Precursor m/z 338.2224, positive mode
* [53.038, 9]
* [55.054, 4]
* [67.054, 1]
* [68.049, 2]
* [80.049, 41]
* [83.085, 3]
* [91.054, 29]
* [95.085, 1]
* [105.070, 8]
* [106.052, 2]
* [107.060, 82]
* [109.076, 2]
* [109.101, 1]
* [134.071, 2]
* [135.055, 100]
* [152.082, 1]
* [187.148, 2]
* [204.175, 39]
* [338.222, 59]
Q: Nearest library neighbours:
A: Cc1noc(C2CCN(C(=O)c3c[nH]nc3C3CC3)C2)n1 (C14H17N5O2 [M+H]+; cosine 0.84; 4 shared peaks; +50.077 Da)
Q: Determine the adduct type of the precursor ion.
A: [M+H]+
Q: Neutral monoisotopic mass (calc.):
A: 337.2154
Q: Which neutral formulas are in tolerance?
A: C21H27N3O (-0.9 ppm), C13H31N5O3S (+1.1 ppm), C16H27F4N3 (+3.0 ppm), C18H28FN3O2 (-4.2 ppm); 7 CHNOPSFCl formulas within 5 ppm
Q: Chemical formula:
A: C21H27N3O
Q: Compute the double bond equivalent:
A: 10
Q: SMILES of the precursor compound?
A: O=C(NCC1(Cc2ccccc2)CCCCC1)C1CC1c1c[nH]cn1
Q: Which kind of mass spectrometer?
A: Orbitrap ID-X
Q: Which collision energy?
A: NCE 20/30/60 merged
